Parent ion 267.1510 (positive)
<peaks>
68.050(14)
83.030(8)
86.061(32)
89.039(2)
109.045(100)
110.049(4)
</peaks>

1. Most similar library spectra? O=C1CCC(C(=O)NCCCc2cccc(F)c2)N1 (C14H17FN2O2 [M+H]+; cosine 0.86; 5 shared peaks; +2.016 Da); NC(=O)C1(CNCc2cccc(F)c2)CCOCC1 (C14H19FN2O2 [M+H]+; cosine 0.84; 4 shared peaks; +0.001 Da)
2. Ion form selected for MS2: [M+H]+
3. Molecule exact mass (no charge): 266.1431
4. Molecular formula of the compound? C14H19FN2O2
5. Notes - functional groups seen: amide, alcohol, secondary amine, benzene ring, pyrrolidine, aryl fluoride
6. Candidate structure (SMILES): OC1CNC(C(=O)NC(C)Cc2ccccc2F)C1
7. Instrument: Bruker timsTOF Pro 2
8. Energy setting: 60 eV
9. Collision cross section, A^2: 159.3
